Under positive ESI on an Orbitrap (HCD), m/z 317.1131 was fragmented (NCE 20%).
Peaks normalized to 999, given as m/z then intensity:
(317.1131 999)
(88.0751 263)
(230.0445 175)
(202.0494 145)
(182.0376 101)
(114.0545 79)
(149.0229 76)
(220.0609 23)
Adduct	[M+H]+
Neutral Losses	C4H9NO (morpholine) to 230.0445
Formula	C16H16N2O5
Smiles	O=C(Cc1cc(-c2ccc3c(c2)OCO3)on1)N1CCOCC1
